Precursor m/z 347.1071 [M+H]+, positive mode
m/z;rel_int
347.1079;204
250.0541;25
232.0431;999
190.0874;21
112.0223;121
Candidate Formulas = C17H18N2O4S (+3.2 ppm), C20H14F4O (+5.0 ppm), C11H18ClF3N4O3 (-6.2 ppm), C12H18F4N2O3S (+6.9 ppm); 93 CHNOPSFCl formulas within 10 ppm
Formula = C17H18N2O4S
Fragments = 232.0431 C12H10NO2S+; 112.0223 C5H6NS+
Groups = carboxylic acid; amide; benzene ring; pyrrolidine; thiazole
Smiles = c1(C)nc(COc2cccc(C(=O)N3CCCC3C(=O)O)c2)cs1
Instrument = Bruker timsTOF Pro 2
Collision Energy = 20 eV
Ccs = 174.4
